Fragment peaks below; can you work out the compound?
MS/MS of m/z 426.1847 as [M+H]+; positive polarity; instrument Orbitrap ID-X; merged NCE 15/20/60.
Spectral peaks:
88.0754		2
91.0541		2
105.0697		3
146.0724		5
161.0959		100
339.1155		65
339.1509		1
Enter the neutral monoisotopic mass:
425.1773
Which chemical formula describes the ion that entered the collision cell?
C23H28N3O3S+
Label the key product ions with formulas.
339.1155 C19H19N2O2S+, 161.0959 C11H13O+, 146.0724 C10H10O+
Determine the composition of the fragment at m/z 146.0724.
C10H10O+
Neutral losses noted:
C4H9NO (morpholine) to 339.1155
Chemical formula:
C23H27N3O3S
Degrees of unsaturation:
12
Substructure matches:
amide, aniline nitrogen, benzene ring, morpholine
Putative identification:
4-tert-butyl-N-{[2-(morpholin-4-ylcarbonyl)phenyl]carbamothioyl}benzamide
Putative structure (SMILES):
C(=O)(NC(=S)Nc1ccccc1C(=O)N1CCOCC1)c1ccc(C(C)(C)C)cc1
